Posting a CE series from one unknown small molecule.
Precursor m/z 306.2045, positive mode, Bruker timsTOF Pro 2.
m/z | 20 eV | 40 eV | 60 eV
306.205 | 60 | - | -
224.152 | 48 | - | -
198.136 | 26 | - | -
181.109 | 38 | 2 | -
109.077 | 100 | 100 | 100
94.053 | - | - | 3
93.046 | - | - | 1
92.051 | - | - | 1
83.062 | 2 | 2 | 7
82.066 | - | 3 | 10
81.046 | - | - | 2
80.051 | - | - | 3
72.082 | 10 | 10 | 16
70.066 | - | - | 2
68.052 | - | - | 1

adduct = [M+H]+
fragments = 224.152 C10H18N5O+; 198.136 C8H16N5O+; 181.109 C8H13N4O+; 109.077 C6H9N2+; 72.082 C4H10N+
formula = C14H23N7O
smiles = CC(NC(=O)Nc1cnn(CCN(C)C)c1)c1cnn(C)c1
name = 3-{1-[2-(dimethylamino)ethyl]-1H-pyrazol-4-yl}-1-[1-(1-methyl-1H-pyrazol-4-yl)ethyl]urea
